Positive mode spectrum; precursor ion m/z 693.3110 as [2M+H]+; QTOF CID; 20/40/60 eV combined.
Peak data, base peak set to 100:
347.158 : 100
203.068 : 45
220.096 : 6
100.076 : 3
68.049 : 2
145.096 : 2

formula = C16H21F3N2O3
smiles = COC1CNC(C(=O)NCc2ccc(C)cc2OCC(F)(F)F)C1
